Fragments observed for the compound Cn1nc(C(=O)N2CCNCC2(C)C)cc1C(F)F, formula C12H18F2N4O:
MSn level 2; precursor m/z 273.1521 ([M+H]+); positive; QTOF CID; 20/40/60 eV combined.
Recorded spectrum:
81.0449(4%);108.0557(11%);158.0528(57%);159.0367(65%);202.0791(100%);256.1255(14%);273.1527(25%)
